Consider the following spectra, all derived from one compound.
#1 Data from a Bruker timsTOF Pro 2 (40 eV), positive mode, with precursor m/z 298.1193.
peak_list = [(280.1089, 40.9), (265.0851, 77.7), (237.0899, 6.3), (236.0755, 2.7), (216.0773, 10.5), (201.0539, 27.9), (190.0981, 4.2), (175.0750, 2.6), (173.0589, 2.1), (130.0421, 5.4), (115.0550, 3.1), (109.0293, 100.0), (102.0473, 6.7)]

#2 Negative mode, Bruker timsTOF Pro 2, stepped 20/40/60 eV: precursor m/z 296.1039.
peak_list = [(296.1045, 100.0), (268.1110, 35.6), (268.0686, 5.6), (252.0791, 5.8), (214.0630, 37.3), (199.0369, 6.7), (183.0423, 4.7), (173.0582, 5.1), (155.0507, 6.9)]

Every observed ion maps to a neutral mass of 297.1120 from 298.1193 as [M+H]+, 297.1112 from 296.1039 as [M-H]-.
Formula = C16H15N3O3
Fragments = from the [M-H]- precursor, 268.1110 C15H14N3O2-; 252.0791 C14H10N3O2-; 214.0630 C11H8N3O2-
Smiles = COc1ccccc1-c1cc(NC(=O)c2ccoc2C)[nH]n1
